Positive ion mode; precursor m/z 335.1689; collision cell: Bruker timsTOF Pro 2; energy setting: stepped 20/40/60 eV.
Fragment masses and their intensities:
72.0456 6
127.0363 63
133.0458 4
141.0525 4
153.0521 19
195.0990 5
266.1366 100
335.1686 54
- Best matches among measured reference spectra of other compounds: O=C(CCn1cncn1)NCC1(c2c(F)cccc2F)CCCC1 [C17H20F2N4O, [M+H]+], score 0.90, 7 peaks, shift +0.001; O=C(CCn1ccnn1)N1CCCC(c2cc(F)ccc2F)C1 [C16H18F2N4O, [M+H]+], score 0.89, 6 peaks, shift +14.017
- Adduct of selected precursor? [M+H]+
- Mass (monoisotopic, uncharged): 334.1605
- Which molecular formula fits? C17H20F2N4O
- Elucidated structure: O=C(CCn1ccnn1)NCC1(c2c(F)cccc2F)CCCC1
